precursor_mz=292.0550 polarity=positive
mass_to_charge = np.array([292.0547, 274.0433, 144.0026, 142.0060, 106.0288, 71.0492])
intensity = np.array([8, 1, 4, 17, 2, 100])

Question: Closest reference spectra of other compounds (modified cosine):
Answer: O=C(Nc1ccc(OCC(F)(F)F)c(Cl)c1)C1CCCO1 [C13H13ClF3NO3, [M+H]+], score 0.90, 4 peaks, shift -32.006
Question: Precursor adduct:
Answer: [M+H]+
Question: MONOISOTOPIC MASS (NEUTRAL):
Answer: 291.0474
Question: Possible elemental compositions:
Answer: C12H12ClF2NO3 (+1.2 ppm), C10H14ClF4NS (+1.9 ppm), C14H11FNO3P (+5.7 ppm), C10H12Cl2FN5 (+8.1 ppm); 47 CHNOPSFCl formulas within 10 ppm
Question: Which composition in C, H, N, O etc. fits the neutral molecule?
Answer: C12H12ClF2NO3
Question: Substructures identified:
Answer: amide, benzene ring, aryl chloride
Question: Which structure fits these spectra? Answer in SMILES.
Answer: O=C(Nc1ccc(OC(F)F)c(Cl)c1)C1CCCO1
Question: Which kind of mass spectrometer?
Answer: Bruker timsTOF Pro 2
Question: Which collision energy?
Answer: 20/40/60 eV combined
Question: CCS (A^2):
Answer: 163.1
